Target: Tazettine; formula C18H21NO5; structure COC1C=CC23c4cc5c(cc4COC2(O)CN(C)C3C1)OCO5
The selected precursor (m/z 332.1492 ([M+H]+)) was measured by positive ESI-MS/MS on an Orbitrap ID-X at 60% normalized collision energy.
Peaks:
> 30 % | 240.1022 [C15H14NO2+], 181.0650 [C13H9O+], 153.0698
5–30 % | 238.0867 [C15H12NO2+], 224.1075 [C15H14NO+], 211.0754 [C14H11O2+], 210.0917 [C14H12NO+], 183.0808 [C13H11O+], 152.0621, 120.0807 [C8H10N+], 70.0650 [C4H8N+], 44.0494 [C2H6N+]
